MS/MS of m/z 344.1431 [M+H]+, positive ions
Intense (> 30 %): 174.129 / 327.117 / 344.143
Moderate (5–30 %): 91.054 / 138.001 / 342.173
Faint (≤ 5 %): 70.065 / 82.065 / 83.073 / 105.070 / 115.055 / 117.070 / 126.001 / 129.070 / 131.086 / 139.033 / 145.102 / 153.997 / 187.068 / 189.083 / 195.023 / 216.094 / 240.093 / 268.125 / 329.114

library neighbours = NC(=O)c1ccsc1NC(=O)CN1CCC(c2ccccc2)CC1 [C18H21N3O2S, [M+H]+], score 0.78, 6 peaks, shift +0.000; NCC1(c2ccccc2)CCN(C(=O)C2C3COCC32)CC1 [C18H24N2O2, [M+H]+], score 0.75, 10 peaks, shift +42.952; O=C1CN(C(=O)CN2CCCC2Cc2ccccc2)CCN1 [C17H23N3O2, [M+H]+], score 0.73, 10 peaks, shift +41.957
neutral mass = 343.1354
candidate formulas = C18H18F5N (-0.3 ppm), C18H21N3O2S (+1.1 ppm), C13H16F3N7O (-3.0 ppm), C12H23F2N3O4S (-5.6 ppm); 58 CHNOPSFCl formulas within 10 ppm
formula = C18H21N3O2S
precursor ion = C18H22N3O2S+
fragments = 327.117 C18H19N2O2S+, 174.129 C12H16N+, 138.001 C6H4NOS+, 91.054 C7H7+, 70.065 C4H8N+
smiles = NC(=O)c1ccsc1NC(=O)CN1CCCC1Cc1ccccc1
instrument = Bruker timsTOF Pro 2
collision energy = 20/40/60 eV combined
ccs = 180.0
